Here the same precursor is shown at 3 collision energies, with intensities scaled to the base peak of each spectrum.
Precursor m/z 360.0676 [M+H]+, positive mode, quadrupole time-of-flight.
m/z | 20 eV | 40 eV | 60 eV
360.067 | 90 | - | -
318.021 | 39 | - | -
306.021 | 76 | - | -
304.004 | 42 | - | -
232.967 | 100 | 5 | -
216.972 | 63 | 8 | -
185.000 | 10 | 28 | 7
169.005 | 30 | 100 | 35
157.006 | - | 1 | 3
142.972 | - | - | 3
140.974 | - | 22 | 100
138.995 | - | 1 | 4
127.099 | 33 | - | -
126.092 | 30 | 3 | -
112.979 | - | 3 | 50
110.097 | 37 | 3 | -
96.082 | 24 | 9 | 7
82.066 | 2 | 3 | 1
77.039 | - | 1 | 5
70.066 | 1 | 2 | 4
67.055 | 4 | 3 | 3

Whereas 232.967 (C8H6ClO4S+) is the most intense fragment under gentle conditions, 140.974 (C6H2ClO2+) prevails under harsh ones.
Peak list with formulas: 318.021 C12H13ClNO5S+; 306.021 C11H13ClNO5S+; 304.004 C11H11ClNO5S+; 232.967 C8H6ClO4S+; 216.972 C8H6ClO3S+; 169.005 C8H6ClO2+; 140.974 C6H2ClO2+; 127.099 C7H13NO+
Molecular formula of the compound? C15H18ClNO5S
Proposed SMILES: O=S(=O)(c1cc2c(cc1Cl)OCCO2)N1CCOC(C2CC2)C1
